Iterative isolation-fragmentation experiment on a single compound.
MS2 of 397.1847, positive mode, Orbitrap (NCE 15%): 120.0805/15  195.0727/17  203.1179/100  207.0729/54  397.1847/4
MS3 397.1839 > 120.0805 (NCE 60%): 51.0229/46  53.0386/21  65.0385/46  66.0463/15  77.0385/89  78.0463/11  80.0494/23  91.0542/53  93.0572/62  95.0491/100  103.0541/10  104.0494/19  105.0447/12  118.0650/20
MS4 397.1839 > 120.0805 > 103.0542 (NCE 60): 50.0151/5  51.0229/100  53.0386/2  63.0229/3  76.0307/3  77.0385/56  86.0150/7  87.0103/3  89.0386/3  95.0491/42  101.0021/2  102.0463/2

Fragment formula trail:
C22H23F2N4O+ -(C14H13F2N3O)-> C8H10N+ -(H3N)-> C8H7+
1. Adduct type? [M+H]+
2. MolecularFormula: C22H22F2N4O
3. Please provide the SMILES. Cn1cc(CNc2cccc(CN3CCCC3=O)c2)c(-c2cc(F)ccc2F)n1
